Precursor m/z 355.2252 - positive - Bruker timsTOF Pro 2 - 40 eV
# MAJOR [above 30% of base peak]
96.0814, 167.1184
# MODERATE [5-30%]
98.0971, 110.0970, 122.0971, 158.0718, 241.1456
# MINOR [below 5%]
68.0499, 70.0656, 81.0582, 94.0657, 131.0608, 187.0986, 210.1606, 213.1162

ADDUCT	[M+H]+
FORMULA	C19H26N6O
SMILES	NC(=O)C1CCCN1C1CCN(Cc2ncnn2-c2ccccc2)CC1
